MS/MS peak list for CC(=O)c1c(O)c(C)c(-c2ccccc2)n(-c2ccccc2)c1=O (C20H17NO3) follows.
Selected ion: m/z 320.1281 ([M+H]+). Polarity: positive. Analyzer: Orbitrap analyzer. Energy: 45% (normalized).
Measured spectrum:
105.0329 3
117.0693 2
142.0647 6
180.0803 4 C13H10N+
190.1333 3
226.0860 4 C14H12NO2+
236.1065 18 C16H14NO+
274.1223 6 C19H16NO+
278.1175 3 C18H16NO2+
302.1174 100 C20H16NO2+
320.1278 26 C20H18NO3+
